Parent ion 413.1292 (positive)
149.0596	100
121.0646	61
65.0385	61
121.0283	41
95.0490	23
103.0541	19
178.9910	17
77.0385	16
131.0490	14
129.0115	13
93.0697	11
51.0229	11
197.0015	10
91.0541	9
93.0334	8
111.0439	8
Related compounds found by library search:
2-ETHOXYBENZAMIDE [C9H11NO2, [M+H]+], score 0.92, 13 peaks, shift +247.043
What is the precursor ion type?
[M+H]+
Formula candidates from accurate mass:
C19H18FN6O2P (+1.5 ppm), C16H23ClF2N2O6 (+1.6 ppm), C20H20N4O4S (+3.4 ppm); 105 CHNOPSFCl formulas within 5 ppm
State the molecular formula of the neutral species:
C20H20N4O4S
Precursor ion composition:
C20H21N4O4S+
Structure, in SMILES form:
CCOc1ccccc1C(=O)N1CCN(C(=O)c2cnc3sccn3c2=O)CC1
Instrument:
Orbitrap ID-X, MSn scans merged into one pseudo-MS2
Energy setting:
NCE 20/30/40/60 merged
